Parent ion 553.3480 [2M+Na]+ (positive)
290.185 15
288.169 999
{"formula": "C14H23N3O2", "precursor_ion": "C28H46N6NaO4+", "instrument": "Bruker timsTOF Pro 2", "collision_energy": "20/40/60 eV combined", "ccs": "239.3"}
